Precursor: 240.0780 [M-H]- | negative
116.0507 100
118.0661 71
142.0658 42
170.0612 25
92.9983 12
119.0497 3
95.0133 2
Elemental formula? C13H11N3O2
Which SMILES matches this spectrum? O=C(c1ccc(=O)[nH]n1)N1CCc2ccccc21
Instrument: Bruker timsTOF Pro 2
Which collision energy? 40 eV
Collision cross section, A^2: 156.1
